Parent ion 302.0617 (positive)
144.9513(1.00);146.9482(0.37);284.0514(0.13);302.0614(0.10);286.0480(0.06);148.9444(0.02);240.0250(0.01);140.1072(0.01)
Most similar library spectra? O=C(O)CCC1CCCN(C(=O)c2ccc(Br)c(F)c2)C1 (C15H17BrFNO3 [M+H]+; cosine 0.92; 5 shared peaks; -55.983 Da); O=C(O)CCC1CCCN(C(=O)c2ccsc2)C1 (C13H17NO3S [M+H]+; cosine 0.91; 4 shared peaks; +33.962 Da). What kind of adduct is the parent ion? [M+H]+. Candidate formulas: C8H13F2N3O5S (+0.1 ppm), C10H10F2N5O2P (+1.3 ppm), C13H16ClNO3S (+1.6 ppm), C10H14ClF2NO5 (+5.2 ppm), C14H11N3O3S (+7.7 ppm); 52 CHNOPSFCl formulas within 10 ppm. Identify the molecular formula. C13H16ClNO3S. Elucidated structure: O=C(O)CCC1CCCN(C(=O)c2sccc2Cl)C1. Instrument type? Bruker timsTOF Pro 2. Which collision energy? 20 eV. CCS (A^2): 160.8.
